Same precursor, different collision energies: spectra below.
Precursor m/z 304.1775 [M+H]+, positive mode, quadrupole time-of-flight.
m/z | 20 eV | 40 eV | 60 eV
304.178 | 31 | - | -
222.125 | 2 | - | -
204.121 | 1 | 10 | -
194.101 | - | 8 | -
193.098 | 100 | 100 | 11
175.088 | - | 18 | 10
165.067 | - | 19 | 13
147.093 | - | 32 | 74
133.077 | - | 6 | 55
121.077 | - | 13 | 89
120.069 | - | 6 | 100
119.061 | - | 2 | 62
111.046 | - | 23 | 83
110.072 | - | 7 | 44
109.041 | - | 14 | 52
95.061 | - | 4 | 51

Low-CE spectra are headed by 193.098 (C10H13N2O2+); high-CE spectra are headed by 120.069 (C7H8N2+).
FRAGMENTS: 193.098 C10H13N2O2+; 175.088 C10H11N2O+; 165.067 C8H9N2O2+; 147.093 C9H11N2+; 133.077 C8H9N2+; 121.077 C7H9N2+; 120.069 C7H8N2+; 119.061 C7H7N2+
FORMULA: C15H21N5O2
SMILES: CN(C(=O)C1CCCOC1c1nccn1C)c1ccn(C)n1
